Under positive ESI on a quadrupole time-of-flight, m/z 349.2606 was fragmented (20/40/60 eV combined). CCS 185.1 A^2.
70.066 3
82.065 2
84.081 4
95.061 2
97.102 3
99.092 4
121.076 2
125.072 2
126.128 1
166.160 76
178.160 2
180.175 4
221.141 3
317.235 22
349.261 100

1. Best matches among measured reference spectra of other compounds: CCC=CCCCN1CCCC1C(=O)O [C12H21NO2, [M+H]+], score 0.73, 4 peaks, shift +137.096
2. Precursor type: [M+H]+
3. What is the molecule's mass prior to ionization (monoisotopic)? 348.2525
4. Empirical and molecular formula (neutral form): C19H32N4O2
5. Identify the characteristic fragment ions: 70.066 = pyrrolinium (proline/pyrrolidine immonium)
6. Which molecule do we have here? N-{[1-(cyclohexylmethyl)pyrrolidin-2-yl]methyl}-2-methoxy-2-(1-methyl-1H-pyrazol-4-yl)acetamide
7. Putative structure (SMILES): COC(C(=O)NCC1CCCN1CC1CCCCC1)c1cnn(C)c1
